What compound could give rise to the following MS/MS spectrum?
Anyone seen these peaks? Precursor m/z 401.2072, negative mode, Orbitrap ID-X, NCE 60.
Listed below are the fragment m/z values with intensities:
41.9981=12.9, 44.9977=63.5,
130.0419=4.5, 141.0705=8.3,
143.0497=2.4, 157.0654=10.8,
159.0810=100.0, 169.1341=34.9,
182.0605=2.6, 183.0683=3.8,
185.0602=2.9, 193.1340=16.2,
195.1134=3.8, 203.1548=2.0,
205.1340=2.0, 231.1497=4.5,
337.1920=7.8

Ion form [M+HCOO]-; neutral M computed as 401.2072 - 44.9982 = 356.2090.
formula_candidates=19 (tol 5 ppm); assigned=C21H28N2O3; error=-2.8 ppm; rdbe=9
Explained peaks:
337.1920 C21H25N2O2-, loss of CH4O3
231.1497 C14H19N2O-, loss of C8H10O4
193.1340 C11H17N2O-, loss of C11H12O4
169.1341 C9H17N2O-, loss of C13H12O4
159.0810 C11H11O-, loss of C11H18N2O4
157.0654 C11H9O-, loss of C11H20N2O4
141.0705 C11H9-, loss of C11H20N2O5
130.0419 C9H6O-, loss of C13H23N2O4
41.9981 CNO-, loss of C21H29NO4; cyanate
Fragment-to-structure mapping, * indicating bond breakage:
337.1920 *CCC1(c2ccccc2*)CC1C(=O)NC1(C(N)=O)CCC(C)(C)CC1
169.1341 *NC1(C(N)=O)CCC(C)(C)CC1
159.0810 *C1CC12CCOc1ccccc12
157.0654 *C1CC12CCOc1ccccc12
The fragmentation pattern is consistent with CC1(C)CCC(NC(=O)C2CC23CCOc2ccccc23)(C(N)=O)CC1, formula C21H28N2O3.
Stereoisomers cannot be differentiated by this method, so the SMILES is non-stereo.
